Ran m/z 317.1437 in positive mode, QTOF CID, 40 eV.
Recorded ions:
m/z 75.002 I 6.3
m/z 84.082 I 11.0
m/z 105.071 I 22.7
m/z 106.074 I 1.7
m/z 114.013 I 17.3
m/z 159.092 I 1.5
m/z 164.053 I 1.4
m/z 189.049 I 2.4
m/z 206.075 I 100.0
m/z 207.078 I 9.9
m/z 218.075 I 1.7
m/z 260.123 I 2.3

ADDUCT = [M+H]+
NEUTRAL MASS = 316.1358
FORMULA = C16H20N4OS
GROUPS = amide; secondary amine; benzene ring
SMILES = Cc1ccc(Cc2nnc(NC(=O)CNCC3CC3)s2)cc1
